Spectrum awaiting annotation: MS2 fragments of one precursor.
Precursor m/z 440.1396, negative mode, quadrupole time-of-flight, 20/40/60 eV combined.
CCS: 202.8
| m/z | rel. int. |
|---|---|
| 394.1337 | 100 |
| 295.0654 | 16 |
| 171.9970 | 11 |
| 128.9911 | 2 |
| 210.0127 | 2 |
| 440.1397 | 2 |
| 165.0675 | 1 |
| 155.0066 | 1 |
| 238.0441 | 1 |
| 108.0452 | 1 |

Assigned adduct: [M+HCOO]-. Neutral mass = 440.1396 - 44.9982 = 395.1414 Da.
130 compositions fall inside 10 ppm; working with C19H23ClFN3O3 (+0.5 ppm; RDBE 9).
Taking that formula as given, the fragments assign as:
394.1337 C19H22ClFN3O3-, loss of formic acid from the adduct (CH2O2)
295.0654 C14H13ClFN2O2-, loss of C6H11NO3
171.9970 C7H4ClFNO-, loss of C13H20N2O4
Annotated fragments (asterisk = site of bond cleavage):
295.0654 *C1(CNC(=O)c2cc(F)cc(Cl)c2)CC(*)(C(=O)NC)C1
171.9970 *NC(=O)c1cc(F)cc(Cl)c1
Record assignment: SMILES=CNC(=O)C12CC(CNC(=O)c3cc(F)cc(Cl)c3)(C1)OC21CCNCC1; formula=C19H23ClFN3O3
